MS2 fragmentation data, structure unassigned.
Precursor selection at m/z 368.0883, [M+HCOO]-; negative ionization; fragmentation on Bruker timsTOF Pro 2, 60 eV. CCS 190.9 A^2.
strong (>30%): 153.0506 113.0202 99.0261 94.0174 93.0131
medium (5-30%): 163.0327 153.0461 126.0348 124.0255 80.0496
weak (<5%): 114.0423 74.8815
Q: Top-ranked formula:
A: C15H15F2N3OS
Q: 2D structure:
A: O=C(NCc1csc(C2CC2)n1)NCc1cc(F)ccc1F
